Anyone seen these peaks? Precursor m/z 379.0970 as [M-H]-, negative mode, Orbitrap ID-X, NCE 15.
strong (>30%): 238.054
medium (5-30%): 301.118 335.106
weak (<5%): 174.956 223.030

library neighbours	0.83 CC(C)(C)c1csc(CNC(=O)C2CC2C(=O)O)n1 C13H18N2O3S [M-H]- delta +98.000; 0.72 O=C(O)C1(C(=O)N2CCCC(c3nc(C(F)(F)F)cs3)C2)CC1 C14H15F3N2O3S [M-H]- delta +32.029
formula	C17H20N2O6S
class	Amino acids, peptides, and analogues
np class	Amino acids and Peptides / β-lactams
name	methicillin
smiles	COc1cccc(OC)c1C(=O)NC1C(=O)N2C1SC(C)(C)C2C(=O)O
reported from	Tanacetum argenteum
